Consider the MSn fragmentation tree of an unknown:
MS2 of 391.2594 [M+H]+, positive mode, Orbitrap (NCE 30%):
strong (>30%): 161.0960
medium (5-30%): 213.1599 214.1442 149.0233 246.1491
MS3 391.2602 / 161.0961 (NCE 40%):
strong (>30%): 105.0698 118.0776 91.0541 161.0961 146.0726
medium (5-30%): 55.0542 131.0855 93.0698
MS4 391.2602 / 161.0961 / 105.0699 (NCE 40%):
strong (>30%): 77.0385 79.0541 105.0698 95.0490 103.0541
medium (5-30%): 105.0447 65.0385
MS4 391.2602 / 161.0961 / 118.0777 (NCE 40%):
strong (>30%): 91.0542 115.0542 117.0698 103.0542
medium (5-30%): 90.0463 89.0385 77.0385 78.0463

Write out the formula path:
C22H35N2O4+, minus C11H22N2O3 gives C11H13O+, minus C3H4O gives C8H9+
C22H35N2O4+, minus C11H22N2O3 gives C11H13O+, minus C2H3O gives C9H10+
FORMULA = C22H34N2O4
SMILES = COC(=O)C(CC(C)C)NC(=O)CCCNC(=O)c1ccc(C(C)(C)C)cc1
